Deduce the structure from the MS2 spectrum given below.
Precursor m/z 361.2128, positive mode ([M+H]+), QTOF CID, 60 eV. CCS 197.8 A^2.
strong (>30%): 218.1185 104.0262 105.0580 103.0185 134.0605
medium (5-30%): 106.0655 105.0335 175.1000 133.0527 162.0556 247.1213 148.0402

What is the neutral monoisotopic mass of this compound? 360.2049. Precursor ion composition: C20H29N2O4+. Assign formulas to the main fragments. 218.1185 C13H16NO2+; 134.0605 C8H8NO+; 105.0580 C7H7N+; 104.0262 C7H4O+; 103.0185 C7H3O+. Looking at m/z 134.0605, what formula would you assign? C8H8NO+. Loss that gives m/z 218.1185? C7H13NO2. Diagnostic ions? 105.0335 = benzoyl. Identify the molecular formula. C20H28N2O4. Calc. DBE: 8. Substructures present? amide, benzene ring, morpholine. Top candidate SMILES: C1OCCC12COCCN2C(=O)c1ccc(C(=O)NCC(C)(C)C)cc1.
